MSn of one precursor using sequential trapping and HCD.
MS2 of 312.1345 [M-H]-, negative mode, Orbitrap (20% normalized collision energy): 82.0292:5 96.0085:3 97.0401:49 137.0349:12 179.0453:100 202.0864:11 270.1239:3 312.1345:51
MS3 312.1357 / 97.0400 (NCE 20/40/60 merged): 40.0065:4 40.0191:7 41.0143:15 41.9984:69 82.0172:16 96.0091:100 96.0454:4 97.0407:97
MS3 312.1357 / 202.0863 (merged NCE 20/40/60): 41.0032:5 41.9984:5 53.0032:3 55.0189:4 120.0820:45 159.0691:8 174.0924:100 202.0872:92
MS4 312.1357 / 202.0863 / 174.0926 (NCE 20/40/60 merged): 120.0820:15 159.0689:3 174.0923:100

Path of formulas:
C17H18N3O3-, minus C13H13NO2 gives C4H5N2O-
C17H18N3O3-, minus C5H6N2O gives C12H12NO2-, minus CO gives C11H12NO-
{"formula": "C17H19N3O3", "smiles": "CCc1ccc(N2CC(C(=O)Nc3cc(C)on3)CC2=O)cc1"}
